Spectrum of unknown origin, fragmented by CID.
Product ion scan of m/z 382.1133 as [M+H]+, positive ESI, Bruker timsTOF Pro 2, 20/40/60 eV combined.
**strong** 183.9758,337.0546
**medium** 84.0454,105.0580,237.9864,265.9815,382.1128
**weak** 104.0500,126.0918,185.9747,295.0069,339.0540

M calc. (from [M+H]+): 382.1133 - 1.0073 = 381.1060 Da
Allowing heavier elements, C17H24BrN3O2 fits at +2.2 ppm (RDBE 7).
So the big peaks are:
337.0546 C15H18BrN2O2+, loss of dimethylamine or ethylamine (C2H7N)
265.9815 C11H9BrNO2+, loss of C6H16N2
237.9864 C10H9BrNO+, loss of C7H16N2O
183.9758 C7H7BrN+, loss of C10H18N2O2
105.0580 C7H7N+, loss of C10H18BrN2O2
84.0454 C4H6NO+, loss of C13H19BrN2O
We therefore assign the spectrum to CC(C)N1CC(C(=O)Nc2ccc(CN(C)C)c(Br)c2)CC1=O, a compound of formula C17H24BrN3O2.
